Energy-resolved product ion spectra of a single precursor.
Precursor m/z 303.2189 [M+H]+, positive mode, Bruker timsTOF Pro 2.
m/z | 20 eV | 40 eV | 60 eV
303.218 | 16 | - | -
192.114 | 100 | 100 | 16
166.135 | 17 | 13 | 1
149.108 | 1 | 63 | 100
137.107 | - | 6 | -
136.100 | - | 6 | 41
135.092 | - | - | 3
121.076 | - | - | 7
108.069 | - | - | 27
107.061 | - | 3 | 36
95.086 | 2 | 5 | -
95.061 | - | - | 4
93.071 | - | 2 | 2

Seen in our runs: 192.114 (C10H14N3O+) tops the low-energy scan, 149.108 (C9H13N2+) tops the high-energy scan.
{"fragments": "192.114 C10H14N3O+; 166.135 C9H16N3+; 149.108 C9H13N2+; 136.100 C8H12N2+; 108.069 C6H8N2+; 107.061 C6H7N2+", "formula": "C17H26N4O", "smiles": "O=C(NCCc1cn2c(n1)CCCC2)NC(C1CC1)C1CC1"}
